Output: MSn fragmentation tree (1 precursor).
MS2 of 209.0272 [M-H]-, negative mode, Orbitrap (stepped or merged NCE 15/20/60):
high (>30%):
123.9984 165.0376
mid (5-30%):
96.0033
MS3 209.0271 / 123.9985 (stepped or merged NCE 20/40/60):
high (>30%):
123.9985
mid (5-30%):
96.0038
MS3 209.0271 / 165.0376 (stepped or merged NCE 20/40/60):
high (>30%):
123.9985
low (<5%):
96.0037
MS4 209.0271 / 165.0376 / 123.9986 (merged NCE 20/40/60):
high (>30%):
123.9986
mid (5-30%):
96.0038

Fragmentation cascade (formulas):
C10H9O3S-, minus C4H5O2 gives C6H4OS-
C10H9O3S-, minus CO2 gives C9H9OS-, minus C3H5 gives C6H4OS-
Deduce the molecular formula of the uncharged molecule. C10H10O3S. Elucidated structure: O=C(O)CC1CSc2ccccc2O1.
